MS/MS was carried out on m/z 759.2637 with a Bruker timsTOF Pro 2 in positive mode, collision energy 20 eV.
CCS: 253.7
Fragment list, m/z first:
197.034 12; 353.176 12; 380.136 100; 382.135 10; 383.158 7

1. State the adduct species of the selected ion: [2M+H]+
2. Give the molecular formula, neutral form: C18H22ClN3O4
3. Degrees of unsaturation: 9
